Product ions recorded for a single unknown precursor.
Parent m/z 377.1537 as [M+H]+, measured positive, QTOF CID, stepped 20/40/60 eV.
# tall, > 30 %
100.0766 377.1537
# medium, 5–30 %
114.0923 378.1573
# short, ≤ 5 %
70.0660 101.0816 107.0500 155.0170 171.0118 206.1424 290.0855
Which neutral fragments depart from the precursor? C4H9NO (morpholine) to 290.0855. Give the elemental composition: C19H24N2O4S. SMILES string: O=S(=O)(c1ccc(OC)cc1)N(CCN1CCOCC1)c1ccccc1.
